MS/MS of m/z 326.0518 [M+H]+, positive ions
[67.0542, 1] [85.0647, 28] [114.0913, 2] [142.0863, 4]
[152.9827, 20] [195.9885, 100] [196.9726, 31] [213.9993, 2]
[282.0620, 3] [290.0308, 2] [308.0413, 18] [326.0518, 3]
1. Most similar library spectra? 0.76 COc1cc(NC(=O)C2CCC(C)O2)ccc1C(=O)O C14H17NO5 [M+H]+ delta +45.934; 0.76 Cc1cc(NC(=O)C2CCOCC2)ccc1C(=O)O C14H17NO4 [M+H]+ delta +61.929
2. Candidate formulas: C14H15NO4S2 (+0.8 ppm), C8H12ClF4N3O4 (-2.2 ppm), C15H14ClFNO2P (+3.2 ppm), C9H10F3N5O3S (-3.4 ppm), C16H17Cl2NS (-4.2 ppm); 42 CHNOPSFCl formulas within 5 ppm
3. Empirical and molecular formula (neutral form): C14H15NO4S2
4. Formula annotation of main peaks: 308.0413 C14H14NO3S2+, 196.9726 C8H5O2S2+, 195.9885 C8H6NOS2+, 152.9827 C7H5S2+, 85.0647 C5H9O+
5. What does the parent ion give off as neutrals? H2O (water) to 308.0413
6. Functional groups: carboxylic acid; amide; thiophene
7. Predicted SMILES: O=C(O)c1sc2ccsc2c1CNC(=O)C1CCCCO1
8. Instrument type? Orbitrap ID-X
9. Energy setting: 20% (normalized)
